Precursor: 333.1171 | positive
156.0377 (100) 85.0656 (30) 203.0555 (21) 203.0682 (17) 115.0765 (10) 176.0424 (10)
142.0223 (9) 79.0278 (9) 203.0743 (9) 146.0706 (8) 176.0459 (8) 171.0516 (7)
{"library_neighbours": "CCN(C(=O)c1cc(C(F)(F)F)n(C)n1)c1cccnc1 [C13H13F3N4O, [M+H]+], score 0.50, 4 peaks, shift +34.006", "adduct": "[M+H]+", "candidate_formulas": "C13H15F3N4O3 (+0.6 ppm), C18H18ClFN2O (+2.0 ppm), C10H16F4N4O4 (-2.8 ppm), C13H20F4O3S (+8.7 ppm), C11H23ClFN2O4P (+9.1 ppm); 72 CHNOPSFCl formulas within 10 ppm", "formula": "C13H15F3N4O3", "rdbe": "7", "smiles": "COC1(c2nc(-c3cn(C)nc3C(F)(F)F)no2)CCOCC1", "instrument": "Bruker timsTOF Pro 2", "collision_energy": "60 eV", "ccs": "166.4"}
